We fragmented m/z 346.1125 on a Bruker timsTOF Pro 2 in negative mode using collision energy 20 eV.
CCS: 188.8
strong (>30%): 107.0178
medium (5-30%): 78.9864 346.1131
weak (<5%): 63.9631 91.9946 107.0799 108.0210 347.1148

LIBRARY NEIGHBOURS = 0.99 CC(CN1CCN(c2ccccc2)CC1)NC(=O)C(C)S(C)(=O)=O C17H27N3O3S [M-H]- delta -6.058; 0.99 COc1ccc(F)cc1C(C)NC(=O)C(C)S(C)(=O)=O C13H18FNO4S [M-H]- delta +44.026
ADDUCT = [M-H]-
CANDIDATE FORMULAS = C8H17ClF3N9O (+0.3 ppm), C18H21NO4S (+1.9 ppm), C12H21ClF3N3O3 (-7.4 ppm), C16H20F3NO2S (+8.9 ppm); 71 CHNOPSFCl formulas within 10 ppm
FORMULA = C18H21NO4S
FRAGMENTS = 107.0178 C3H7O2S-; 78.9864 CH3O2S-
GROUPS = amide, sulfone, benzene ring
SMILES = N(C(=O)C(C)S(C)(=O)=O)C(C)c1ccc(Oc2ccccc2)cc1
NAME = 2-methanesulfonyl-N-[1-(4-phenoxyphenyl)ethyl]propanamide
